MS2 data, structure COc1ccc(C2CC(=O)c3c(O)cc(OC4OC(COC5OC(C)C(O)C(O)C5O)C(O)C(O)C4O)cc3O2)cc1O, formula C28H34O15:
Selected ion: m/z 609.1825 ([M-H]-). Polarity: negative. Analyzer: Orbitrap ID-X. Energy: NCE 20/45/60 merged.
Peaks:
m/z: 125.0243 134.0374 136.0165 151.0037 164.0116 174.0322 199.0399 200.0478 201.0193 215.0349 242.0580 257.0814 258.0528 286.0476 301.0704 609.1822
height: 8.4 10.5 4.8 24.6 31.6 8.6 9.4 4.1 9.5 4.4 14.0 5.7 4.3 12.7 100.0 5.4
label: [C6H5O3-] [C8H6O2-] [C7H4O3-] [C7H3O4-] [C8H4O4-] [C10H6O3-] - - [C11H5O4-] [C12H7O4-] [C14H10O4-] [C15H13O4-] [C14H10O5-] [C15H10O6-] [C16H13O6-] [C28H33O15-]
